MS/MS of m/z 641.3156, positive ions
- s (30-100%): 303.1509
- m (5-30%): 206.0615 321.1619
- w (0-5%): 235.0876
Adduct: [2M+H]+
Formula: C17H21FN2O3
Fragments: 303.1509 C17H20FN2O2+, 235.0876 C12H12FN2O2+, 206.0615 C11H9FNO2+
Rdbe: 8
Smiles: CC1(O)CCN(C(=O)c2cc(N3CCCC3=O)ccc2F)CC1
Instrument: Bruker timsTOF Pro 2
Collision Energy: 40 eV
Ccs: 243.0
